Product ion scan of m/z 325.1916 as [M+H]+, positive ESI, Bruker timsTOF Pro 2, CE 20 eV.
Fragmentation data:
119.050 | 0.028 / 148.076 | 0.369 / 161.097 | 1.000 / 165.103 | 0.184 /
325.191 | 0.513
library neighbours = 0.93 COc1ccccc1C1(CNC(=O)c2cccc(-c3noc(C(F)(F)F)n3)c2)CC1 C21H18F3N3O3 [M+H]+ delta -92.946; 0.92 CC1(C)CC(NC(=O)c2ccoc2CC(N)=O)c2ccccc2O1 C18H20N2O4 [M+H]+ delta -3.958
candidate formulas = C20H24N2O2 (+1.7 ppm), C17H25FN2O3 (-1.8 ppm), C19H29ClO2 (-4.0 ppm), C13H29N2O5P (+9.0 ppm); 27 CHNOPSFCl formulas within 10 ppm
formula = C20H24N2O2
fragments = 165.103 C9H13N2O+, 161.097 C11H13O+, 148.076 C9H10NO+
rdbe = 10
groups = amide, benzene ring, pyridine
smiles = CC1(C)CC(NC(=O)CCCc2ccccn2)c2ccccc2O1
name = N-(2,2-dimethyl-3,4-dihydro-2H-1-benzopyran-4-yl)-4-(pyridin-2-yl)butanamide
